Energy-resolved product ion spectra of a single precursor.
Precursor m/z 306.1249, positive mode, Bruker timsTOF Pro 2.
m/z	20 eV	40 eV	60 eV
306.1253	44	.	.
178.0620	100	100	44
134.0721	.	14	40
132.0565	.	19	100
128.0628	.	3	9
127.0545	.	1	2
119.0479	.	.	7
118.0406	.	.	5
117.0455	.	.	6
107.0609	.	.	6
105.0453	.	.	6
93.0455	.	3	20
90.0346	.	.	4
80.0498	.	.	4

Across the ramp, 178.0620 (C8H8N3O2+) is the base peak at the low end and 132.0565 (C7H6N3+) at the high end.
- Name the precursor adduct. [M+H]+
- Main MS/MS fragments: 178.0620 C8H8N3O2+, 134.0721 C7H8N3+, 132.0565 C7H6N3+
- Which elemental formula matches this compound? C18H15N3O2
- Molecular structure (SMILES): C#CC(Cc1ccccc1)OC(=O)c1cnc2c(c1)ncn2C
